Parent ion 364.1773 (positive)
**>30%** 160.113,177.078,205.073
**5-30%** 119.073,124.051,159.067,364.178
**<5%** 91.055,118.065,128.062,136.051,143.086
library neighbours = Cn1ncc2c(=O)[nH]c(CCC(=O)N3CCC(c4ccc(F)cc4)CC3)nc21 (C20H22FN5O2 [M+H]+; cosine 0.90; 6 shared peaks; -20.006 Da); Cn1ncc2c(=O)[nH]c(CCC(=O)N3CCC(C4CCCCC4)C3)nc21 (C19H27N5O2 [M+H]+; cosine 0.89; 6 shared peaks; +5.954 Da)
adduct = [M+H]+
formula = C20H21N5O2
fragments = 205.073 C9H9N4O2+; 177.078 C8H9N4O+; 160.113 C11H14N+
smiles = Cn1ncc2c(=O)[nH]c(CCC(=O)N3CC4CC4(c4ccccc4)C3)nc21
instrument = Bruker timsTOF Pro 2
collision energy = stepped 20/40/60 eV
ccs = 193.6
